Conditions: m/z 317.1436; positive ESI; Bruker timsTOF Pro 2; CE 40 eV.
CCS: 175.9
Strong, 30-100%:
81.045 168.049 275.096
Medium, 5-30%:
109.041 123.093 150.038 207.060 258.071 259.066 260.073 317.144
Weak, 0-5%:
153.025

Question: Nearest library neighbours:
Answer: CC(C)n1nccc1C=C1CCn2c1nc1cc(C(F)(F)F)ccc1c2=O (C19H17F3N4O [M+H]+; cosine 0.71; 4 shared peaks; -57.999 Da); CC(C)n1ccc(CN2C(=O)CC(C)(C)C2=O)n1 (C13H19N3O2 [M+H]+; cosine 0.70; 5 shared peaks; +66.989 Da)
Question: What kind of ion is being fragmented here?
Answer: [M+H]+
Question: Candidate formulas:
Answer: C11H23F2N2O4P (-0.1 ppm), C16H20N4OS (+1.7 ppm), C13H21FN4O2S (-1.9 ppm), C11H26FN2O3PS (-7.1 ppm); 43 CHNOPSFCl formulas within 10 ppm
Question: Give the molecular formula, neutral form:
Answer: C16H20N4OS
Question: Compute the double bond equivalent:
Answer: 9
Question: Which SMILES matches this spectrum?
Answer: CC(C)c1csc2nc(Cc3ccn(C(C)C)n3)[nH]c(=O)c12
